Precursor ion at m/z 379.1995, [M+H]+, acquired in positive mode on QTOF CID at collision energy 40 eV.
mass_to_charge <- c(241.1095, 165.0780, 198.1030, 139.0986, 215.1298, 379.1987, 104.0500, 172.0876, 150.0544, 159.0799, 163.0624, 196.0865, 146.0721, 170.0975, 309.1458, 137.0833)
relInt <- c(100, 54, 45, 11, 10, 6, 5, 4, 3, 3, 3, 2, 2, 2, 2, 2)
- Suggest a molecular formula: C19H22N8O
- Structure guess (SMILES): CN(C)c1ncc(NC(=O)NC2CCc3nnc(-c4ccccc4)n3C2)cn1
